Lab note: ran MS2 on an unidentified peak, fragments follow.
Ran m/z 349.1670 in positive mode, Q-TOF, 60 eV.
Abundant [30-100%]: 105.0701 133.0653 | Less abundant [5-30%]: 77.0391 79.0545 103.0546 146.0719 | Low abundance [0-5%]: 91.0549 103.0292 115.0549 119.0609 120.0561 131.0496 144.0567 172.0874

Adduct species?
[M+H]+
Determine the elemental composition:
C20H20N4O2
Annotated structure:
N#Cc1ccnc(N2CCN(C(=O)C3CCOc4ccccc43)CC2)c1
